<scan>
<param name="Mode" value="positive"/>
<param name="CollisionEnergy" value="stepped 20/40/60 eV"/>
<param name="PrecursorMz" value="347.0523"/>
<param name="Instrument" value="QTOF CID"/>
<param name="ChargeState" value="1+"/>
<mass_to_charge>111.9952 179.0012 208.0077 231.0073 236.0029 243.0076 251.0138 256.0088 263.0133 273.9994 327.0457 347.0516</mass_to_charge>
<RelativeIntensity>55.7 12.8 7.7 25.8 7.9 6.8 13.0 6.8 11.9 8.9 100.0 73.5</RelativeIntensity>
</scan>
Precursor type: [M+H]+. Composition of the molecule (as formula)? C13H10ClF3N4O2. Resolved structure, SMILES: O=C(c1cnn(-c2ncccc2Cl)c1C(F)(F)F)N1CC(O)C1.
